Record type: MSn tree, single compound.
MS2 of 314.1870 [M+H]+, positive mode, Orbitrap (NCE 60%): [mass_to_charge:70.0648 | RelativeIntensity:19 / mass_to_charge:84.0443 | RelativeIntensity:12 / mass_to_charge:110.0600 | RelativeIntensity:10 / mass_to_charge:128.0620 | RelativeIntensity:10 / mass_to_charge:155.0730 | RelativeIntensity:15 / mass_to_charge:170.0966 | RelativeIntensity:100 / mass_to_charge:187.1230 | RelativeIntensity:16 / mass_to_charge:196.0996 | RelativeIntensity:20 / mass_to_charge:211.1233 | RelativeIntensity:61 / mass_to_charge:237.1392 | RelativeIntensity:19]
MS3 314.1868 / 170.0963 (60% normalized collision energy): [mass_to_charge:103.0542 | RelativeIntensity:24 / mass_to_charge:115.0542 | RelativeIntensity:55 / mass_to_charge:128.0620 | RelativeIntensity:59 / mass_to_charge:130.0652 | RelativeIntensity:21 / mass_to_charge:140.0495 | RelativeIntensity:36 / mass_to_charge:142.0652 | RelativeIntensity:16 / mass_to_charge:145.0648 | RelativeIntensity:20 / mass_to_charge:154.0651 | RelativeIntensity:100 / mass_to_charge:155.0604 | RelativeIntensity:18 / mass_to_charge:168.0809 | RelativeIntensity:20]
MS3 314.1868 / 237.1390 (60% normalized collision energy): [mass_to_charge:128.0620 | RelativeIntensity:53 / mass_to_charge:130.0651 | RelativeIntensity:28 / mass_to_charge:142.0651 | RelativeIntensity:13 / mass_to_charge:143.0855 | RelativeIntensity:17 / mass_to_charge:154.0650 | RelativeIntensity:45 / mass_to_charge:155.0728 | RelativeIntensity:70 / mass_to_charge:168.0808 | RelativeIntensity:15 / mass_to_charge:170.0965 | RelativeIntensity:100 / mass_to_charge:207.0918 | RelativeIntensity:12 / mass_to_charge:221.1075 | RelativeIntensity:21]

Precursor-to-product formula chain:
C18H24N3O2+, minus C6H12N2O2 gives C12H12N+
C18H24N3O2+, minus C2H7NO2 gives C16H17N2+
- What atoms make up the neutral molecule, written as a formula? C18H23N3O2
- Structure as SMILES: Cc1cc(C)c2ccnc(N3CC(O)C(CC(N)=O)C3)c2c1C
